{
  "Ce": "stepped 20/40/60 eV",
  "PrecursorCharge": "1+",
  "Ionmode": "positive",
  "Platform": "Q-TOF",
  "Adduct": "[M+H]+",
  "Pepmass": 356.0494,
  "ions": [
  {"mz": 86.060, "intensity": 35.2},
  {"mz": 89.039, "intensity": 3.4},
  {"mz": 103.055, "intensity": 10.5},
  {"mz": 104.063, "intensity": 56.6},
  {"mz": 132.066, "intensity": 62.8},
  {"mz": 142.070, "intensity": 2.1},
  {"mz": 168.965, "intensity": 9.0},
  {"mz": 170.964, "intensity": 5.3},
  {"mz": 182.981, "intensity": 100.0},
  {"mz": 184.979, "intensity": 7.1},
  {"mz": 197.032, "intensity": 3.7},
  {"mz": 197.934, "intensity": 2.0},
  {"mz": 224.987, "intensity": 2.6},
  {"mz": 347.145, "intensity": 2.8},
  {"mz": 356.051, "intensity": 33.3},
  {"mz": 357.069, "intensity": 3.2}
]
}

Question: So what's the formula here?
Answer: C15H18BrNO4
Question: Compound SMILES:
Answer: CC(CC(=O)N1CCOC(C(=O)O)C1)c1ccccc1Br
